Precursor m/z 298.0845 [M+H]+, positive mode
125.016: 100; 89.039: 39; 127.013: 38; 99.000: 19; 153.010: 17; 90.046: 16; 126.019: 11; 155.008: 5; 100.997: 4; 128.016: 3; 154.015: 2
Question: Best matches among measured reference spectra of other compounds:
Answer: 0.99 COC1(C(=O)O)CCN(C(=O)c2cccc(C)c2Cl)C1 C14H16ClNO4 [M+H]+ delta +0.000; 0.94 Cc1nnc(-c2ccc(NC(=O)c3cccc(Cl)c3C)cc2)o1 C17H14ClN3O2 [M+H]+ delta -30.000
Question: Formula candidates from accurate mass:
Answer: C14H16ClNO4 (+1.5 ppm), C10H17FNO6P (-1.8 ppm), C12H12FN3O5 (+3.8 ppm), C20H11NO2 (-5.9 ppm), C7H12F5N3O4 (+8.2 ppm); 46 CHNOPSFCl formulas within 10 ppm
Question: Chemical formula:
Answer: C14H16ClNO4
Question: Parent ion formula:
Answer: C14H17ClNO4+
Question: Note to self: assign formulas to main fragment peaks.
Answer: 153.010 C8H6ClO+, 125.016 C7H6Cl+, 90.046 C7H6+, 89.039 C7H5+
Question: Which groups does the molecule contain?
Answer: carboxylic acid, amide, benzene ring, aryl chloride
Question: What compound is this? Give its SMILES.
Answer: Cc1cc(C(=O)NC2(C(=O)O)CCOCC2)ccc1Cl
Question: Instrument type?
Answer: Bruker timsTOF Pro 2
Question: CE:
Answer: 60 eV
Question: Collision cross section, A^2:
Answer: 165.7
